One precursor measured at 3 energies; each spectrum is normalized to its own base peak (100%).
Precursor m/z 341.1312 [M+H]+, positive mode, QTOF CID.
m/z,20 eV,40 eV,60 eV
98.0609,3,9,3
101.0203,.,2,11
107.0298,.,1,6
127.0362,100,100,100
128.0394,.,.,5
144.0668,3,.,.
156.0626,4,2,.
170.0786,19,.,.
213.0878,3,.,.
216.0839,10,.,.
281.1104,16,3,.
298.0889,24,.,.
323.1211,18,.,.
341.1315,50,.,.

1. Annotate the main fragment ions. 323.1211 C16H17F2N2O3+; 298.0889 C14H14F2NO4+; 281.1104 C14H15F2N2O2+; 216.0839 C10H12F2NO2+; 170.0786 C9H10F2N+; 127.0362 C7H5F2+
2. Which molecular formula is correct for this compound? C16H18F2N2O4
3. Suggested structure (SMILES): CN1CC(C(=O)N(CCC(=O)O)Cc2ccc(F)c(F)c2)CC1=O
